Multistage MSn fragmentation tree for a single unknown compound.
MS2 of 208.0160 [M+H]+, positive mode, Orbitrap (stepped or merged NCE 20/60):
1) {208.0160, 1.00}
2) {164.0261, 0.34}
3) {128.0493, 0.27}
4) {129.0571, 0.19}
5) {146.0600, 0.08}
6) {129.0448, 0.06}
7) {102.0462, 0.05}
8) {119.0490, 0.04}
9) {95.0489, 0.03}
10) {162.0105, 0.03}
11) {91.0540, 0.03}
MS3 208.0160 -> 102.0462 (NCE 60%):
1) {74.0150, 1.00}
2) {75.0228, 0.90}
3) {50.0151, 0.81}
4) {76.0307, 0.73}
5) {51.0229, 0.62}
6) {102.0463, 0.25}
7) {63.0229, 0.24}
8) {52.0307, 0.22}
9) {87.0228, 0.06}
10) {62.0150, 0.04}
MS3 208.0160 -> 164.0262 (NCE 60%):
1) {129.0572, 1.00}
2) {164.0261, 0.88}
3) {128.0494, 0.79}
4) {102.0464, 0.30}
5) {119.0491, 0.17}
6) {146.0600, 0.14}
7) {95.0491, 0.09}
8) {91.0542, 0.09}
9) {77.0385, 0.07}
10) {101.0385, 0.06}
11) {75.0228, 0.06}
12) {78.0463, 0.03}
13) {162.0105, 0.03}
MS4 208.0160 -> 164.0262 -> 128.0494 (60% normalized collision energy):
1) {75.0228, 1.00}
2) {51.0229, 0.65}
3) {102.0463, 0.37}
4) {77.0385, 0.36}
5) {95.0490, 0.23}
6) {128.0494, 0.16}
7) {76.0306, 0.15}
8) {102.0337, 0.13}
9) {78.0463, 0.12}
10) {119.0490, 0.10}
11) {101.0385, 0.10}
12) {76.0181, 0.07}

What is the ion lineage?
C10H7ClNO2+ -(CO2)-> C9H7ClN+ -(ClH)-> C9H6N+
Formula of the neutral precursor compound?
C10H6ClNO2
What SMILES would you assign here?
O=C(O)c1ccc2ncccc2c1Cl
